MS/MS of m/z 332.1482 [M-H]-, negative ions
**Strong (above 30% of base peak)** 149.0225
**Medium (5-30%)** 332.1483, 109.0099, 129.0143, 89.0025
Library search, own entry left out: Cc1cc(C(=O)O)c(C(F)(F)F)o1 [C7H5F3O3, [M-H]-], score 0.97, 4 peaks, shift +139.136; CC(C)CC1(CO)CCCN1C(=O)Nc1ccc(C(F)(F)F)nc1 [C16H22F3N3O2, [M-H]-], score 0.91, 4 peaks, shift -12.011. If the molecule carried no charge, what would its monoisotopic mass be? 333.1552. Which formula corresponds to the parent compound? C16H22F3NO3. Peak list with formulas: 149.0225 C6H4F3O-; 109.0099 C6H2FO-; 89.0025 C6HO-. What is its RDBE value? 5. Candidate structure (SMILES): CCC1(CC)C(NC(=O)c2cc(C)oc2C(F)(F)F)CC1OC. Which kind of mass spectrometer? Bruker timsTOF Pro 2. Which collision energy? 20/40/60 eV combined. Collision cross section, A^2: 179.1.
